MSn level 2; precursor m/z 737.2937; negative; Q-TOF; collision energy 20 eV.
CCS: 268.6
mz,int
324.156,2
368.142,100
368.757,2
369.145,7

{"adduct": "[2M-H]-", "formula": "C17H21F2N3O4", "fragments": "368.142 C17H20F2N3O4-"}
